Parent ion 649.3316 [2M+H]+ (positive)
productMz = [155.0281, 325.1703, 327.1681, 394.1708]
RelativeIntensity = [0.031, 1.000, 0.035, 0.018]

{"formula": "C15H24N4O2S", "smiles": "CCNc1ncc(C(=O)NC2CCC(=O)NC2C(C)(C)C)s1", "name": "N-[(2S,3R)-2-tert-butyl-6-oxopiperidin-3-yl]-2-(ethylamino)-1,3-thiazole-5-carboxamide", "instrument": "Bruker timsTOF Pro 2", "collision_energy": "20 eV", "ccs": "261.4"}
